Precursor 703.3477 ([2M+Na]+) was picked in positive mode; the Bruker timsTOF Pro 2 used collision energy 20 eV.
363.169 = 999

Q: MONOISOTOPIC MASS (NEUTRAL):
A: 340.1787
Q: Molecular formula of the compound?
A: C20H24N2O3
Q: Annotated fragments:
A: 363.169 C20H24N2NaO3+
